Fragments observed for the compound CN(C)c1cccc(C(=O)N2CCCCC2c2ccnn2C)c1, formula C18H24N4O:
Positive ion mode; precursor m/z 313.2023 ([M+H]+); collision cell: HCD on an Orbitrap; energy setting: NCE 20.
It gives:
**big peaks, 30-100%** 148.0756 / 231.1495 / 313.2026
**mid-size peaks, 5-30%** 149.1073
